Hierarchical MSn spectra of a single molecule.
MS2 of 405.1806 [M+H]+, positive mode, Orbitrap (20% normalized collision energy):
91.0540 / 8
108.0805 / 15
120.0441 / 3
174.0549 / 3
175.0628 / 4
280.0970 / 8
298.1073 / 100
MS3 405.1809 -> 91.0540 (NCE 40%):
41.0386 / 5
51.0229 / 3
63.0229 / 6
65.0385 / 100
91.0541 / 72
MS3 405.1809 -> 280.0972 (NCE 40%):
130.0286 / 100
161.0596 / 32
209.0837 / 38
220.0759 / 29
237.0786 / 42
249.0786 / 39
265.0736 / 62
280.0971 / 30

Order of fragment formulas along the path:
C24H25N2O4+ -(C17H18N2O4)-> C7H7+
C24H25N2O4+ -(C7H11NO)-> C17H14NO3+
Top-ranked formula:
C24H24N2O4
2D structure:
COc1ccc(OC(C)C(=O)Nc2ccccc2C(=O)NCc2ccccc2)cc1
